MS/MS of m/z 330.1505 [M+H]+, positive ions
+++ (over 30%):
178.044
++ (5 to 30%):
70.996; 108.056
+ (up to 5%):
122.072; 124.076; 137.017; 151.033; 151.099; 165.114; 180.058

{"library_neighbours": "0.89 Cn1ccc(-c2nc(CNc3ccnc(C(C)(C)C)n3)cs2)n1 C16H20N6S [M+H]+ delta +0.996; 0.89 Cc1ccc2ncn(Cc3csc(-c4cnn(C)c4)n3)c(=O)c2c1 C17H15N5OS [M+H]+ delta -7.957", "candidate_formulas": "C15H19N7S (+2.9 ppm), C14H21ClFN5O (+4.1 ppm), C16H24FNO3S (-8.7 ppm); 45 CHNOPSFCl formulas within 10 ppm", "formula": "C15H19N7S", "precursor_ion": "C15H20N7S+", "fragments": "178.044 C8H8N3S+, 108.056 C5H6N3+", "smiles": "Cn1ccc(-c2nc(CN3CCC(c4ncn[nH]4)CC3)cs2)n1", "instrument": "Bruker timsTOF Pro 2", "collision_energy": "40 eV", "ccs": "178.9"}
